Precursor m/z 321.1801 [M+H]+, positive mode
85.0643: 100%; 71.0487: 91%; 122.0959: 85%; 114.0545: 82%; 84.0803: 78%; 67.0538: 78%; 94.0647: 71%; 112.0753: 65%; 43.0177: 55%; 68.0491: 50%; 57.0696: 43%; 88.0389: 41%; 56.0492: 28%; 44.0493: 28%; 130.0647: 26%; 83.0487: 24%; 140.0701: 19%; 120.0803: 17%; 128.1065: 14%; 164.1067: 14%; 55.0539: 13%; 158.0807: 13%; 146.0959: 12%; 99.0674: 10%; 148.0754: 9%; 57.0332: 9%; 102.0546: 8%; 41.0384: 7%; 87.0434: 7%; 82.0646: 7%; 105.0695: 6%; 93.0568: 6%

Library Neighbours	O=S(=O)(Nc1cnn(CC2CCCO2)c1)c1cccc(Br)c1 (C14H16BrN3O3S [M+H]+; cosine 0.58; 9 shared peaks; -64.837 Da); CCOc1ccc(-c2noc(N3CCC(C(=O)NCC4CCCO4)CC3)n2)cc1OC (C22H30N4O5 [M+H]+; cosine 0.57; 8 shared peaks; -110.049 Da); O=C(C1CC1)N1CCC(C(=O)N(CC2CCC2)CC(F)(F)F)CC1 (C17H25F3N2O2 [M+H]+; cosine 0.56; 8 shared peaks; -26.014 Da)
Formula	C17H24N2O4
Precursor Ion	C17H25N2O4+
Fragments	122.0959 C8H12N+, 114.0545 C5H8NO2+, 112.0753 C6H10NO+, 94.0647 C6H8N+, 85.0643 C5H9O+, 84.0803 C5H10N+, 71.0487 C4H7O+, 67.0538 C5H7+
Rdbe	7
Smiles	CCc1ccccc1NC(=O)CC(NCC1CCCO1)C(=O)O
Instrument	Orbitrap ID-X
Collision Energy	NCE 60%
